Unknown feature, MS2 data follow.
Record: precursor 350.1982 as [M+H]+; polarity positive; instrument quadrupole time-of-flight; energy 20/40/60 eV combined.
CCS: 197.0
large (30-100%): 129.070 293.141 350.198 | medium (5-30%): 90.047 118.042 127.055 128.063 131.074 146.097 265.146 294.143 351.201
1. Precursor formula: C20H24N5O+
2. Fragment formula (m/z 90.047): C7H6+
3. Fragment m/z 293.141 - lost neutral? C3H7N
4. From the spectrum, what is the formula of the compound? C20H23N5O
5. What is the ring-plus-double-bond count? 12
6. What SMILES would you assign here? CCc1nnc(NCc2ccc(C(=O)NC3CC3)cc2)c(C#N)c1CC
